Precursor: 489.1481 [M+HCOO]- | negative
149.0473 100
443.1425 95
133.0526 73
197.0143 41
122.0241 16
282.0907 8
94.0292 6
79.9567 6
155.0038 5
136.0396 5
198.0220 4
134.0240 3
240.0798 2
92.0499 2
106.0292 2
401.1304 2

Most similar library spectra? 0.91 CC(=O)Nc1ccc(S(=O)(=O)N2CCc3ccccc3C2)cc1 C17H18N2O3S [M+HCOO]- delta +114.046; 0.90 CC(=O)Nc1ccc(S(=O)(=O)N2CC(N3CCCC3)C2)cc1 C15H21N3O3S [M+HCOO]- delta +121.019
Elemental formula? C18H28N4O5S2
RDB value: 7
Molecular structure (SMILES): CC(=O)Nc1ccc(S(=O)(=O)N2CCN(S(=O)(=O)N3CCCCCC3)CC2)cc1
Instrument: Orbitrap ID-X
Which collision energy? merged NCE 15/20/60
